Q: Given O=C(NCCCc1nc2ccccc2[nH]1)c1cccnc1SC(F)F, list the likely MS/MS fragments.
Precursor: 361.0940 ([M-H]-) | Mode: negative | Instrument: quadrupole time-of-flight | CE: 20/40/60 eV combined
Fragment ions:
110.0066 9,
174.1038 26,
311.0965 100,
361.0932 9
